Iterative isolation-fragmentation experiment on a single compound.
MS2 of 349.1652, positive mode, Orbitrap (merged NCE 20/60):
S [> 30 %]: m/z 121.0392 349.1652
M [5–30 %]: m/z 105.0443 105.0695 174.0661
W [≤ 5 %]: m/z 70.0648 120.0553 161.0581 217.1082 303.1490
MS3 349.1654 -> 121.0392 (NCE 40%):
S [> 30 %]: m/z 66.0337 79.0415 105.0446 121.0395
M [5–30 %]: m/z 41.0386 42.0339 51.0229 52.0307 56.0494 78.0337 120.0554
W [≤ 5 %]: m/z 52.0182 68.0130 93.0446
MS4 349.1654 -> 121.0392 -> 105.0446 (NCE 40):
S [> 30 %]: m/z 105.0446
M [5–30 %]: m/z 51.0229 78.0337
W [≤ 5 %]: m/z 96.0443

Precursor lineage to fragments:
C20H21N4O2+ -(C14H16N2O)-> C6H5N2O+ -(O)-> C6H5N2+
1. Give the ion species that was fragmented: [M+H]+
2. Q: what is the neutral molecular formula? C20H20N4O2
3. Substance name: 2-(2-METHYLPHENYL)-1-{3-[3-(PYRIDIN-4-YL)-1,2,4-OXADIAZOL-5-YL]PYRROLIDIN-1-YL}ETHAN-1-ONE
4. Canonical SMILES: Cc1ccccc1CC(=O)N1CCC(c2nc(-c3ccncc3)no2)C1
